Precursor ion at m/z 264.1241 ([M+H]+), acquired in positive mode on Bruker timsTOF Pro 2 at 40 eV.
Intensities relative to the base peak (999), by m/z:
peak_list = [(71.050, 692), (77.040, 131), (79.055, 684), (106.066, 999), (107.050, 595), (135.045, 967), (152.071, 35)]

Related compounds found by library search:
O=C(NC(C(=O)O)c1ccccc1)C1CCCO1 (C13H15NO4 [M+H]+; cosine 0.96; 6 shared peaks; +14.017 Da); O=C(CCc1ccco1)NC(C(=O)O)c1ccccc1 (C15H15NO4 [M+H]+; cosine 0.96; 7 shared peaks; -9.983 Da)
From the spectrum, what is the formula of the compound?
C14H17NO4
Ion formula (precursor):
C14H18NO4+
Which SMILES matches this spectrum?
O=C(CC1CCCO1)NC(C(=O)O)c1ccccc1
Q: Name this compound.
(2R)-2-[2-(oxolan-2-yl)acetamido]-2-phenylacetic acid
